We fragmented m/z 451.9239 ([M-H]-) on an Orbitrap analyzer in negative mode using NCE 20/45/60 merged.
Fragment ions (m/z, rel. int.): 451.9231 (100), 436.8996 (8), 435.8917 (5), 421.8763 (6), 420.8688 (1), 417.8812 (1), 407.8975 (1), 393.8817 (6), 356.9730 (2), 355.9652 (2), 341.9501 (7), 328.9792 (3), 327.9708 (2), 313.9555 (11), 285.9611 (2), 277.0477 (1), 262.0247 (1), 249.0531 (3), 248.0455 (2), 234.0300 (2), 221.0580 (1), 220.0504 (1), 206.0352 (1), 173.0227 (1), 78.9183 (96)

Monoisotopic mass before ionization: 452.9324. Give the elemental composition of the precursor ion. C16H12Br2N3O3-. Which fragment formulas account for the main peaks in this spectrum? 436.8996 C15H9Br2N3O3-, 435.8917 C15H8Br2N3O3-, 421.8763 C14H6Br2N3O3-, 393.8817 C13H6Br2N3O2-, 78.9183 Br-. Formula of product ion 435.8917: C15H8Br2N3O3-. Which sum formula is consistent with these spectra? C16H13Br2N3O3. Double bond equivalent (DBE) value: 11. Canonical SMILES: COc1cc2ncnc(Nc3cc(Br)c(O)c(Br)c3)c2cc1OC. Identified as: WHI-P97.
